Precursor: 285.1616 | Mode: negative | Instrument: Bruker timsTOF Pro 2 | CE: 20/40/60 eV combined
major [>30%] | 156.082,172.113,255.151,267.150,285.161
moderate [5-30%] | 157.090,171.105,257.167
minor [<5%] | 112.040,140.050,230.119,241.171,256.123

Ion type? [M-H]-. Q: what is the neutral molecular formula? C17H22N2O2. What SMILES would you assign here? C=CC(CO)NC(=O)c1cc2cc(C(C)(C)C)ccc2[nH]1.
